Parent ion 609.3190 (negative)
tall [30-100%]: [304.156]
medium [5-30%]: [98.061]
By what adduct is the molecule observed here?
[2M-H]-
Give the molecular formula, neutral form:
C17H23NO4
What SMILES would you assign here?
CCOc1ccc(CC(CNC(=O)C2CC2C)C(=O)O)cc1
MS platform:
Bruker timsTOF Pro 2
Collision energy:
40 eV
CCS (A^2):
254.1
